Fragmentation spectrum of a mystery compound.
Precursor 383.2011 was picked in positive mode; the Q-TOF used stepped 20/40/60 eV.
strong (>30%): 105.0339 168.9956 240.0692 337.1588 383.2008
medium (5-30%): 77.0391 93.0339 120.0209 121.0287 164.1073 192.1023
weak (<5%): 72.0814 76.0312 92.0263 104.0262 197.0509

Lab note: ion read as [M+H]+, so M = 383.2011 - 1.0073 = 382.1938 Da.
Accurate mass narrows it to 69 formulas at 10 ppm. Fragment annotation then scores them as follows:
C17H24F2N6O2 +2.5 ppm, 84%
C19H30N2O4S +3.1 ppm, 99%
C20H23FN6O +5.5 ppm, 71%
Record: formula C19H30N2O4S; mass accuracy +3.1 ppm; RDBE 6; chosen by fragment support.
Explained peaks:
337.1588 C17H25N2O3S+, loss of ethanol (C2H6O)
240.0692 C11H14NO3S+, loss of C8H17NO
168.9956 C7H5O3S+, loss of C12H26N2O
121.0287 C7H5O2+, loss of C12H26N2O2S
105.0339 C7H5O+, loss of C12H26N2O3S; benzoyl
104.0262 C7H4O+, loss of C12H27N2O3S
93.0339 C6H5O+, loss of C13H26N2O3S
92.0263 C6H4O+, loss of C13H27N2O3S
77.0391 C6H5+, loss of C13H26N2O4S; phenyl
Our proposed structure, CCOCC1CCCN(C(=O)c2cccc(S(=O)(=O)N(CC)CC)c2)C1, matches the formula C19H30N2O4S.
